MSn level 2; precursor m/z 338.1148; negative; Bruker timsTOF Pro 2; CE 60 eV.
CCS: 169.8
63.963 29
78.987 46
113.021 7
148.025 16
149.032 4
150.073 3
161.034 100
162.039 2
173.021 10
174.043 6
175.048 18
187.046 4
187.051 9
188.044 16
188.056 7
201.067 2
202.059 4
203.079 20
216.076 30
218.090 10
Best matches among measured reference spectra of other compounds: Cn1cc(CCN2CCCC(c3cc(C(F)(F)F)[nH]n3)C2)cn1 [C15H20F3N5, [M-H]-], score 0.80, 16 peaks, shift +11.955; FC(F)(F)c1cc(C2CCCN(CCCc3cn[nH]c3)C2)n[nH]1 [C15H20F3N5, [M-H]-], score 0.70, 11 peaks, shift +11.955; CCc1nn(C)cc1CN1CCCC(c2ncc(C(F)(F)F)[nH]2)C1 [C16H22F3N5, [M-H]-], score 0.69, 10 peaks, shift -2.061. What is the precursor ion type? [M-H]-. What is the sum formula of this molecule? C13H20F3N3O2S. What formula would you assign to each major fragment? 216.076 C9H9F3N3-, 203.079 C9H10F3N2-, 161.034 C6H4F3N2-, 78.987 CH3O2S-, 63.963 O2S-. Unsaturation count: 4. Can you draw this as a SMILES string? CS(=O)(=O)CCCN1CCCC(c2cc(C(F)(F)F)[nH]n2)C1. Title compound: 1-(3-methanesulfonylpropyl)-3-[5-(trifluoromethyl)-1H-pyrazol-3-yl]piperidine.
